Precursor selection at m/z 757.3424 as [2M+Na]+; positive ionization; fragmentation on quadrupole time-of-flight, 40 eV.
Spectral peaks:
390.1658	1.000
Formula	C18H21N7O2
Precursor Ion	C36H42N14NaO4+
Fragments	390.1658 C18H21N7NaO2+
